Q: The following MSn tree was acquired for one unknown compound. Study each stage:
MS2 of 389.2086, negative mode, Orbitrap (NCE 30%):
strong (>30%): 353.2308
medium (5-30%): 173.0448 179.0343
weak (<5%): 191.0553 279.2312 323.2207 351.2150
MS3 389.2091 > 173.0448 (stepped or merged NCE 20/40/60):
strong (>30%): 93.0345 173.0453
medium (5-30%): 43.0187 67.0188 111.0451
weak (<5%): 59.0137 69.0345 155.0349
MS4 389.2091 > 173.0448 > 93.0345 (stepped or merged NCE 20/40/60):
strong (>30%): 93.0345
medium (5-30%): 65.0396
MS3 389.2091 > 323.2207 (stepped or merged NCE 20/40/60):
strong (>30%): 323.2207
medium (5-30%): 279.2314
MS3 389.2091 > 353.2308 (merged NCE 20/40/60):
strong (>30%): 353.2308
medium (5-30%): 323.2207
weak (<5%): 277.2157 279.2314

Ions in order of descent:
C20H34ClO5- -(CH3ClO)-> C19H31O4-
C20H34ClO5- -(ClH)-> C20H33O5-
ADDUCT	[M+Cl]-
FORMULA	C20H34O5
SMILES	CC1CCC2(CO)C(C(=O)O)=CCCC2C1(C)CCC(CO)CCO
